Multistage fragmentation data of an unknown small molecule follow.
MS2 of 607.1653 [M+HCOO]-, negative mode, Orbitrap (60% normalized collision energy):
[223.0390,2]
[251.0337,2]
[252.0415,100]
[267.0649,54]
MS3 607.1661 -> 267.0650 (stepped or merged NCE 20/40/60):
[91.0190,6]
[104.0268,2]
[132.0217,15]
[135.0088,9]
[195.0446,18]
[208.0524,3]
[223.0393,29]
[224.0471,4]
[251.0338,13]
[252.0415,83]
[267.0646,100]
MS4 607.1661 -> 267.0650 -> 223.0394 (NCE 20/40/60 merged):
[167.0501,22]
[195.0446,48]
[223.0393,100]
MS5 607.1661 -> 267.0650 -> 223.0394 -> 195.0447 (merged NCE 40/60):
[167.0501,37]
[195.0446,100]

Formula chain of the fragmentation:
C28H31O15- -(C12H20O11)-> C16H11O4- -(C2H4O)-> C14H7O3- -(CO)-> C13H7O2-
1. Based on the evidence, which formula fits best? C27H30O13
2. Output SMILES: COc1ccc(-c2coc3cc(OC4OC(COC5OCC(O)(CO)C5O)C(O)C(O)C4O)ccc3c2=O)cc1
3. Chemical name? 4'-Methoxy-7-[6-O-D-apio-beta-D-furanosyl-beta-D-glucopyranosyloxy]isoflavone
4. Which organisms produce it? Glycosmis pentaphylla
